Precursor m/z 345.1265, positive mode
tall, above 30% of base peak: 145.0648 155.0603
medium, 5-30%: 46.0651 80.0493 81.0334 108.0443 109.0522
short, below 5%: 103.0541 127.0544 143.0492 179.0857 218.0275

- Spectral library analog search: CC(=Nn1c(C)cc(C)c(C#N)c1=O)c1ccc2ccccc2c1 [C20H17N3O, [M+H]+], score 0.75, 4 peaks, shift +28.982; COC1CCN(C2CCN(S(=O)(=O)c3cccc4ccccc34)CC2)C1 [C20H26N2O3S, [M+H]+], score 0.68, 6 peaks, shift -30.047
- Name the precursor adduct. [M+H]+
- So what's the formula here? C18H20N2O3S
- Translate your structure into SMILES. CN(C)C(CNS(=O)(=O)c1ccc2ccccc2c1)c1ccco1
- Instrument: Orbitrap ID-X
- Collision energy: NCE 60
